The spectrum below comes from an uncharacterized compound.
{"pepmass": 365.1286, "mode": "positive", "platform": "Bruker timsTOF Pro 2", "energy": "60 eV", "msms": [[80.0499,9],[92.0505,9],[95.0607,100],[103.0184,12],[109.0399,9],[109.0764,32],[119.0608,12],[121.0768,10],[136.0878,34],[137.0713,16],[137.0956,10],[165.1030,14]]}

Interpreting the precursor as [M+H]+ gives M = 365.1286 - 1.0073, i.e. 364.1213 Da.
Formula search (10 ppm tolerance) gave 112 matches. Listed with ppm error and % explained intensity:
C24H16N2O2 +0.4 ppm, 100%
C17H16N8S -1.5 ppm, 100%
C16H20N4O4S +2.2 ppm, 100%
The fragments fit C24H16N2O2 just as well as C16H20N4O4S, but the true formula is C16H20N4O4S (+2.2 ppm, RDBE 9).
Explaining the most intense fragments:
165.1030 C9H13N2O+, loss of C7H8N2O3S
137.0713 C7H9N2O+, loss of C9H12N2O3S
136.0878 C7H10N3+, loss of C9H11NO4S
109.0764 C6H9N2+, loss of C10H12N2O4S
95.0607 C5H7N2+, loss of C11H14N2O4S
The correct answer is 3-{[(2R,3S)-2-(1-methyl-1H-pyrazol-4-yl)oxan-3-yl]sulfamoyl}benzamide, C16H20N4O4S, SMILES Cn1cc(C2OCCCC2NS(=O)(=O)c2cccc(C(N)=O)c2)cn1.
